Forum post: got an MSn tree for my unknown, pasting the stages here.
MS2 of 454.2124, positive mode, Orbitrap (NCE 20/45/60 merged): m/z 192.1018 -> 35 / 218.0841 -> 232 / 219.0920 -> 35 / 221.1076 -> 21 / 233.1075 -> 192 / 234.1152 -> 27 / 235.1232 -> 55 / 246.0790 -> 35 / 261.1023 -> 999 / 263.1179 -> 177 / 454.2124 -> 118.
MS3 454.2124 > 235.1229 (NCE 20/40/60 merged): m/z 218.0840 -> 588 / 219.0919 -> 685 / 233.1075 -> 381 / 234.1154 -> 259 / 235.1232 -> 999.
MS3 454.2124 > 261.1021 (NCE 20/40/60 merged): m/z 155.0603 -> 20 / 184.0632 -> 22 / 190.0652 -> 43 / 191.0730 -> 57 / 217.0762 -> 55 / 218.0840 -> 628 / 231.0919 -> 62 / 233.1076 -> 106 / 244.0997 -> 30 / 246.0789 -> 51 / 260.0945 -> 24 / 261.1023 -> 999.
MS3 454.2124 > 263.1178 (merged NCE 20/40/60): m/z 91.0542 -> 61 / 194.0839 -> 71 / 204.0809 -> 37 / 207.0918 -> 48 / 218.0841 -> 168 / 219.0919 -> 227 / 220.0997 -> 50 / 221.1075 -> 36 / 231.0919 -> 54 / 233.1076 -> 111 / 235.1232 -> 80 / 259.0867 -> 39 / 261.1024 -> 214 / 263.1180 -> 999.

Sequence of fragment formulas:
C28H28N3O3+ -(C12H13NO3)-> C16H15N2+
C28H28N3O3+ -(C11H15NO2)-> C17H13N2O+
C28H28N3O3+ -(C11H13NO2)-> C17H15N2O+
adduct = [M+H]+
formula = C28H27N3O3
name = SIS3 free base
smiles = COc1cc2c(cc1OC)CN(C(=O)C=Cc1c(-c3ccccc3)n(C)c3ncccc13)CC2
